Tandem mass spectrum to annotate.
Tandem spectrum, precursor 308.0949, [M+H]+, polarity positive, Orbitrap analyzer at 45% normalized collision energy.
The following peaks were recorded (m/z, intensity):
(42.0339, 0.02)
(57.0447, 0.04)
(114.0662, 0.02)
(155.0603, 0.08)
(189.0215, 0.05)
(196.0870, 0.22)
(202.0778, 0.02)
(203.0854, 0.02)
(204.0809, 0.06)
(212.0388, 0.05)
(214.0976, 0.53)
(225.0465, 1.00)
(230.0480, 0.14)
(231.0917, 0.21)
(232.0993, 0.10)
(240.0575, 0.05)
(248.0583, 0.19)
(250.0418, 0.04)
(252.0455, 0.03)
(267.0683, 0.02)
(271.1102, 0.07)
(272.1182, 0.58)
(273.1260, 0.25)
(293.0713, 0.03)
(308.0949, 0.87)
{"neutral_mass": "307.0876", "precursor_ion": "C18H15ClN3+", "fragments": "273.1260 C18H15N3+; 272.1182 C18H14N3+; 230.0480 C12H9ClN3+; 225.0465 C15H10Cl+; 196.0870 C12H10N3+", "neutral_losses": "Cl (a chlorine radical) to 273.1260; ClH (hydrogen chloride) to 272.1182", "formula": "C18H14ClN3", "rdbe": "13", "groups": "benzene ring, aryl chloride", "smiles": "Cc1nnc2n1-c1ccccc1C(c1ccc(Cl)cc1)=CC2"}
